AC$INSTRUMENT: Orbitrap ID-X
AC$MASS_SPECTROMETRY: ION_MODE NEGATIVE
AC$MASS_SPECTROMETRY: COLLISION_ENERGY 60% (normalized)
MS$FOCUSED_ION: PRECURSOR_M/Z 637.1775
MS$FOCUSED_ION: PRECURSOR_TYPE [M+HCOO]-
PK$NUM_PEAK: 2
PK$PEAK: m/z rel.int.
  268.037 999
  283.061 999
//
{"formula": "C28H32O14", "fragments": "283.061 C16H11O5-; 268.037 C15H8O5-", "rdbe": "13", "smiles": "COc1ccc(-c2cc(=O)c3c(O)cc(OC4OC(COC5OC(C)C(O)C(O)C5O)C(O)C(O)C4O)cc3o2)cc1", "name": "Linarin", "reported_from": "Buddleja officinalis, Cirsium japonicum, Chrysanthemum x morifolium, Buddleja globosa, among others"}
